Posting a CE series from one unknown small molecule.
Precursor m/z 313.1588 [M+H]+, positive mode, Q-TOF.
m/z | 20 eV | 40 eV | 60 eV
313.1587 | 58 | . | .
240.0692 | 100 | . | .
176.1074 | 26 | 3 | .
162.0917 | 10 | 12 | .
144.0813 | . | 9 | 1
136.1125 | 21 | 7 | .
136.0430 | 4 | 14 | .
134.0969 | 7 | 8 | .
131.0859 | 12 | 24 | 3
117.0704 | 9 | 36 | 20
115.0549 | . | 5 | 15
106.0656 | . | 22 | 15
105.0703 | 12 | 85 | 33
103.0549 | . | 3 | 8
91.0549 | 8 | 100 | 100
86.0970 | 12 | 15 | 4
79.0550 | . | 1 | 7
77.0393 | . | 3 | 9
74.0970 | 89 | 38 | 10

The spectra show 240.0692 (C11H14NO3S+) as the strongest signal at low energy, with 91.0549 (C7H7+) taking its place at high energy.
Formula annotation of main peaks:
240.0692 C11H14NO3S+; 176.1074 C11H14NO+; 162.0917 C10H12NO+; 136.1125 C9H14N+; 136.0430 C4H10NO2S+; 117.0704 C9H9+; 115.0549 C9H7+; 105.0703 C8H9+
Which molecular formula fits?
C15H24N2O3S
Structure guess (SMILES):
CCN(CC)S(=O)(=O)CC(=O)NCCCc1ccccc1
